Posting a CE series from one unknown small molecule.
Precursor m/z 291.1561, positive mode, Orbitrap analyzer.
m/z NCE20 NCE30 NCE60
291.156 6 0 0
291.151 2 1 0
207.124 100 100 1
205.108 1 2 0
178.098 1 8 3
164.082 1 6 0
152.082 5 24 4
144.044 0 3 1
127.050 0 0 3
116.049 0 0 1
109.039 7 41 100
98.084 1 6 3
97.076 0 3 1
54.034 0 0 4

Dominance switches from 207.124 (C10H15N4O+) to 109.039 (C5H5N2O+) across the collision energy range.
Question: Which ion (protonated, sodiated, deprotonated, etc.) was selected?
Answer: [M+H]+
Question: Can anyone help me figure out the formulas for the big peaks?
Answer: 207.124 C10H15N4O+; 152.082 C7H10N3O+; 109.039 C5H5N2O+
Question: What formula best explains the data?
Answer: C13H18N6O2
Question: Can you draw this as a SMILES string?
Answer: Cc1nc(CN2CCN(C(=O)c3ccnn3C)CC2)no1
